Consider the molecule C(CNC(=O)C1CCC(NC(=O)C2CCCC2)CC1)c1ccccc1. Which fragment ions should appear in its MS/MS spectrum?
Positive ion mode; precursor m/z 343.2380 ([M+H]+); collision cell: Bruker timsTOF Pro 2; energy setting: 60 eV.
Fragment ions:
mz 126.092 abund 0.73
mz 105.070 abund 1.00
mz 103.054 abund 0.10
mz 81.070 abund 0.16
mz 79.054 abund 0.14
mz 77.039 abund 0.10
mz 69.070 abund 0.15
Collision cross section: 189.1
